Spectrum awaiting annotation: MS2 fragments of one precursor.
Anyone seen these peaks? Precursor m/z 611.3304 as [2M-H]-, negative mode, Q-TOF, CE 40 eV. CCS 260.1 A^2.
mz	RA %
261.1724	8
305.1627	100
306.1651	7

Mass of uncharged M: 306.1692. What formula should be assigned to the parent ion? C30H43N8O6-. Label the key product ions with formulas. 305.1627 C15H21N4O3-, 261.1724 C14H21N4O-. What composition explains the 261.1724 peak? C14H21N4O-. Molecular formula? C15H22N4O3. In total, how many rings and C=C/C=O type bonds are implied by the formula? 7. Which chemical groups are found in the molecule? carboxylic acid; amide; secondary amine; piperidine; pyrazole. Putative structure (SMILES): CCn1nc(NC(=O)C2CCC(C(=O)O)NC2)cc1C1CC1.
